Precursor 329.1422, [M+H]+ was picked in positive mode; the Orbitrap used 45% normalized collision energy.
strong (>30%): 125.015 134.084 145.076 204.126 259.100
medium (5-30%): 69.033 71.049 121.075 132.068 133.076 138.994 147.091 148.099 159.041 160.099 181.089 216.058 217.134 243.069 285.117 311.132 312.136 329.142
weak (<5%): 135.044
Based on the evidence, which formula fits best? C19H21ClN2O. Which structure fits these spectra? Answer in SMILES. CC1CCN(c2cc(N)cc(C(=O)c3ccc(Cl)cc3)c2)CC1.
